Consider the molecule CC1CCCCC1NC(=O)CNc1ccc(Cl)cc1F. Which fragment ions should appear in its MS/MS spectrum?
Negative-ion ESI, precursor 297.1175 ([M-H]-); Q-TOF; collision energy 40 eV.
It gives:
108.985=19 111.001=36 122.041=12 128.991=100 151.007=57 154.005=24 179.000=67 180.009=59
